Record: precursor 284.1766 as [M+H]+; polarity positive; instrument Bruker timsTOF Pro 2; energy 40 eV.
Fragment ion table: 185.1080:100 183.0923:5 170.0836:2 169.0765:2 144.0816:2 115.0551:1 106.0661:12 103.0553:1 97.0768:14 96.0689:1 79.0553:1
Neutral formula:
C17H21N3O
Structure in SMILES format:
Cn1ccnc1CC(NC(=O)C1CCC1)c1ccccc1
